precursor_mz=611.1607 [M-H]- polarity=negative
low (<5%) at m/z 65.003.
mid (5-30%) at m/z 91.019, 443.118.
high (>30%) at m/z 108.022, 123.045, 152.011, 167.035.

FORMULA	C27H32O16
FRAGMENTS	443.118 C19H23O12-; 167.035 C8H7O4-; 152.011 C7H4O4-; 123.045 C7H7O2-; 108.022 C6H4O2-; 91.019 C6H3O-; 65.003 C4HO-
CLASS	Phenylpropanoids and polyketides > Tannins > Hydrolyzable tannins
SMILES	COc1cc(C(=O)OCC2(O)COC(OC3C(Oc4ccc(C(=O)O)cc4OC)OC(CO)C(O)C3O)C2O)ccc1O
INSTRUMENT	Orbitrap ID-X, MSn scans merged into one pseudo-MS2
COLLISION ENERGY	stepped or merged NCE 20/30/40/60
